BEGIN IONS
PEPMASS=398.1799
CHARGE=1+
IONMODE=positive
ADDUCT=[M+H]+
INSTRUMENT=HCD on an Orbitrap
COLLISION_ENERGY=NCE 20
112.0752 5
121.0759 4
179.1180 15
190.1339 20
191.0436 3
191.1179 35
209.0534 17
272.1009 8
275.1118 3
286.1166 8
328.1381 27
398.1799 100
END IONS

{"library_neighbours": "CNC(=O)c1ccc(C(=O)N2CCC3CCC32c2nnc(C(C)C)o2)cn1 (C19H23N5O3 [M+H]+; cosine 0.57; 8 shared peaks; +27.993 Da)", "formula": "C18H22F3N5O2", "fragments": "328.1381 C14H17F3N5O+, 272.1009 C12H13F3N3O+, 191.1179 C11H15N2O+, 190.1339 C11H16N3+, 179.1180 C10H15N2O+", "smiles": "CC(C)c1nnc(C23CCC2CCN3C(=O)c2ccn(CCC(F)(F)F)n2)o1"}
